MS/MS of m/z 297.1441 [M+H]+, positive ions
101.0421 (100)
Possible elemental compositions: C8H21N6O4P (+2.1 ppm), C15H21FN2OS (+3.2 ppm), C7H18ClFN10 (-6.8 ppm); 29 CHNOPSFCl formulas within 10 ppm. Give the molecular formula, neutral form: C15H21FN2OS. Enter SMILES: NC(=O)C(CNC1CCCSC1)Cc1ccc(F)cc1. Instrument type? Bruker timsTOF Pro 2. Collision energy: 40 eV. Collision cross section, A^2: 165.2.
